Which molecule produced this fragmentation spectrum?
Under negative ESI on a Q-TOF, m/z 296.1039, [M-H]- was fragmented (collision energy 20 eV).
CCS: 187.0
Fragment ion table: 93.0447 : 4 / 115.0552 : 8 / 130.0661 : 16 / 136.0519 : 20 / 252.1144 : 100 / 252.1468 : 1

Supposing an [M-H]- ion, M works out to 296.1039 + 1.0073 = 297.1112 Da.
The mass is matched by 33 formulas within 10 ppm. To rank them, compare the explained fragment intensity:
C16H15N3O3 -0.6 ppm, 99%
C10H16N7O2P +2.9 ppm, 99%
C13H16FN3O4 -4.4 ppm, 99%
C9H12FN9O2 +4.6 ppm, 99%
Tied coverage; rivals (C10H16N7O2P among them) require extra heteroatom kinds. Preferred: C16H15N3O3, -0.6 ppm, RDBE 11.
Fragment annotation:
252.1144 C15H14N3O-, loss of carbon dioxide (CO2)
136.0519 C6H6N3O-, loss of C10H8O2
130.0661 C9H8N-, loss of C7H6N2O3
115.0552 C9H7-, loss of C7H7N3O3
93.0447 C5H5N2-, loss of C11H9NO3
Assign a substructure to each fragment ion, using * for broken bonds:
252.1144 *C1CC(NC(=O)c2cnc(C)cn2)c2ccccc21
136.0519 *NC(=O)c1cnc(C)cn1
130.0661 *NC1CC(*)c2ccccc21
115.0552 *C1CC(*)c2ccccc21
Annotation: c1cccc2c1C(NC(=O)c1cnc(C)cn1)CC2C(=O)O, C16H15N3O3
